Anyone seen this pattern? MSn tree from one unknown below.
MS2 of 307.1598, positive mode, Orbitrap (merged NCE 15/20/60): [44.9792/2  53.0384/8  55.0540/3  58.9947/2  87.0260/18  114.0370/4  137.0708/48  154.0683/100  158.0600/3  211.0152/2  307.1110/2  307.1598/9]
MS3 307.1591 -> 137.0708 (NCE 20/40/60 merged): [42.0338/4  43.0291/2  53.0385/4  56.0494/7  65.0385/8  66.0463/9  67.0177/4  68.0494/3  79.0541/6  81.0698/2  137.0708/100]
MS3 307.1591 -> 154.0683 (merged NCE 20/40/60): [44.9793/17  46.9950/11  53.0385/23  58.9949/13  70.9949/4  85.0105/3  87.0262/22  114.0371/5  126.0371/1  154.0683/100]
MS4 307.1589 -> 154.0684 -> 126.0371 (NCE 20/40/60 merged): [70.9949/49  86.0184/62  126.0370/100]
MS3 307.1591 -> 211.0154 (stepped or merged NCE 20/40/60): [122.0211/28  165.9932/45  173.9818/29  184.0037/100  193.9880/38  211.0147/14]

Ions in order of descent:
C15H23N4OS+ -(C8H14N2S)-> C7H9N2O+
C15H23N4OS+ -(C7H11N3O)-> C8H12NS+ -(C2H4)-> C6H8NS+
Adduct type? [M+H]+. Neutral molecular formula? C15H22N4OS. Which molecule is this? N-[2-(4,5-dimethyl-1,3-thiazol-2-yl)propan-2-yl]-1,3,5-trimethyl-1H-pyrazole-4-carboxamide. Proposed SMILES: Cc1nn(C)c(C)c1C(=O)NC(C)(C)c1nc(C)c(C)s1.
